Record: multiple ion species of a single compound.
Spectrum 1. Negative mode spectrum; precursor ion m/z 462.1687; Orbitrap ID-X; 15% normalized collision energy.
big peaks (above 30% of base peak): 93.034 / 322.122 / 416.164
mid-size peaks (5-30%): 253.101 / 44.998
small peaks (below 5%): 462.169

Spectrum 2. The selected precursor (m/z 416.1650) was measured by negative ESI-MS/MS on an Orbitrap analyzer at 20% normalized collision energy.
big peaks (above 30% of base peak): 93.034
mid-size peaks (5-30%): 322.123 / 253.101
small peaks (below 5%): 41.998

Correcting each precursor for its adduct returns 417.1705 from 462.1687 as [M+HCOO]-, 417.1723 from 416.1650 as [M-H]-.
Which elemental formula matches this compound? C21H27N3O4S. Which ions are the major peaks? from the [M-H]- precursor, 322.123 C15H20N3O3S-, 253.101 C12H17N2O2S-, 93.034 C6H5O-. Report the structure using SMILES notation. CCCS(=O)(=O)N1CCc2ccc(NC(=O)NCCOc3ccccc3)cc2C1.
